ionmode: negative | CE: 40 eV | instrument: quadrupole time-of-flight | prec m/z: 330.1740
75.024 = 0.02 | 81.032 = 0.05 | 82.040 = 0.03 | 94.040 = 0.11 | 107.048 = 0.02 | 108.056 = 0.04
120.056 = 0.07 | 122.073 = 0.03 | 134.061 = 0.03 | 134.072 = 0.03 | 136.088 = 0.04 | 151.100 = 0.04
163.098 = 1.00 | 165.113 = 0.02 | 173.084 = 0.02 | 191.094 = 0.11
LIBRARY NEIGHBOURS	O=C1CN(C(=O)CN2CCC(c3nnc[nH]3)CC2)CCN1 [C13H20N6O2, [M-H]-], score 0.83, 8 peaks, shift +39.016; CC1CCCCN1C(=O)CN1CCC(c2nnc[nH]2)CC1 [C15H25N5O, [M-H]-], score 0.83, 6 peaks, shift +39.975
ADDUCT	[M-H]-
FORMULA	C17H22FN5O
GROUPS	amide; tertiary amine; benzene ring; piperidine; aryl fluoride
SMILES	CN(Cc1ccccc1F)C(=O)CN1CCCCC1c1nc[nH]n1
